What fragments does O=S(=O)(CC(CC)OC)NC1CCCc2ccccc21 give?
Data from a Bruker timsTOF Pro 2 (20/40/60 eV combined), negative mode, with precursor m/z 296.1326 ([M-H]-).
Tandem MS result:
# HIGH [above 30% of base peak]
166.0536 / 296.1318
# MID [5-30%]
78.9722 / 79.9812
# LOW [below 5%]
61.9721 / 63.9631 / 134.0256 / 134.0278
CCS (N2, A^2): 170.6
